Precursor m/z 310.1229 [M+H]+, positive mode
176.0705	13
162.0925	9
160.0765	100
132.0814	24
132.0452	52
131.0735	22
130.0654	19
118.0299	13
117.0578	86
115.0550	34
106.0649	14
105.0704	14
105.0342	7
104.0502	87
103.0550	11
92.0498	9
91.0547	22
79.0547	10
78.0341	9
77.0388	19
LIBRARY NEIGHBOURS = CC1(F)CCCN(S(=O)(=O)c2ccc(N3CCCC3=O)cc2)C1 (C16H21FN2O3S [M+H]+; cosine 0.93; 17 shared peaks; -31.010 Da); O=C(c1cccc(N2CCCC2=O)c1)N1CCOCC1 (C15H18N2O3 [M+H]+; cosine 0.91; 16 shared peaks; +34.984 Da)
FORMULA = C14H19N3O3S
FRAGMENTS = 160.0765 C10H10NO+, 132.0814 C9H10N+, 132.0452 C8H6NO+, 131.0735 C9H9N+, 117.0578 C8H7N+, 115.0550 C9H7+, 104.0502 C7H6N+, 77.0388 C6H5+
SMILES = c1cc(S(=O)(=O)N2CCC(N)C2)ccc1N1CCCC1=O
INSTRUMENT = Bruker timsTOF Pro 2
COLLISION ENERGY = 60 eV
CCS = 178.7
